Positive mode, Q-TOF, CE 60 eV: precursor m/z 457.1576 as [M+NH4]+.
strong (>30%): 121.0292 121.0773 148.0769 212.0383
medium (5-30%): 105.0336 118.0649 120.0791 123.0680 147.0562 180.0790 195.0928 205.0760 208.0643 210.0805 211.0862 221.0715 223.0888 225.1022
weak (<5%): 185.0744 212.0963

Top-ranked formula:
C19H25N3O5S2
Elemental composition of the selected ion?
C19H29N4O5S2+
Q: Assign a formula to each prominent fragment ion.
212.0383 C9H10NO3S+, 147.0562 C8H7N2O+, 121.0773 C7H9N2+
What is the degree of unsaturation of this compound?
9
Any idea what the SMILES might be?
CCCS(=O)(=O)Nc1cccc(NC(=O)c2ccc(S(=O)(=O)NCC)cc2)c1C
